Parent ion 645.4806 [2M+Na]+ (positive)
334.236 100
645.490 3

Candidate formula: C18H33NO3. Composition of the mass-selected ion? C36H66N2NaO6+. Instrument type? Bruker timsTOF Pro 2. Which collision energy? 20 eV. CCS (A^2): 274.1.
